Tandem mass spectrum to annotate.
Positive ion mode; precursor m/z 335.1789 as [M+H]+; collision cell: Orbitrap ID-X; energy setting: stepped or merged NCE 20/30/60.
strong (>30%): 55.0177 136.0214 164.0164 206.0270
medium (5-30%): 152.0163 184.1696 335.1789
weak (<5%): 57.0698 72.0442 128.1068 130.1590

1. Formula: C18H26N2O2S
2. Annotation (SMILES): CCCCN(CCCC)C(=O)CCn1c(=O)sc2ccccc21
